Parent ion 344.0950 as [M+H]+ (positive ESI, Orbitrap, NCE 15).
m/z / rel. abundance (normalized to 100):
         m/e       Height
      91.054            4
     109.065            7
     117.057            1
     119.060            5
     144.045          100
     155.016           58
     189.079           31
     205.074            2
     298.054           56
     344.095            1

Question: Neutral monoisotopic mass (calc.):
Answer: 343.0878
Question: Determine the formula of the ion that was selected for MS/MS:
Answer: C18H18NO4S+
Question: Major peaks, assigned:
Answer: 298.054 C16H12NO3S+; 189.079 C11H11NO2+; 155.016 C7H7O2S+; 144.045 C9H6NO+; 91.054 C7H7+
Question: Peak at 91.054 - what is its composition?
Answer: C7H7+
Question: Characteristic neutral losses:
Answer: C2H6O (ethanol) to 298.054
Question: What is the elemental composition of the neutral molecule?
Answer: C18H17NO4S
Question: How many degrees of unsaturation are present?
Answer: 11
Question: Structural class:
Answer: Organoheterocyclic compounds > Indoles and derivatives > Indolecarboxylic acids and derivatives
Question: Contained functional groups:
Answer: ester; benzene ring; indole
Question: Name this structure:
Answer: NOD-IN-1
Question: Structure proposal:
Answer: CCOC(=O)c1cc2ccccc2n1S(=O)(=O)c1ccc(C)cc1
